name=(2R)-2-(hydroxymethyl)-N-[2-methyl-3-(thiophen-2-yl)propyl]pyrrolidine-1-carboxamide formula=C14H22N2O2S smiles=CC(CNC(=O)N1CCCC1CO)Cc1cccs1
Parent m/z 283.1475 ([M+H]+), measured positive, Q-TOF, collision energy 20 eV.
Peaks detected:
[84.081,0.08](C5H10N+) [102.092,1.00](C5H12NO+) [128.071,0.06](C6H10NO2+) [139.058,0.05](C8H11S+) [156.085,0.13](C8H14NS+) [283.148,0.31](C14H23N2O2S+)
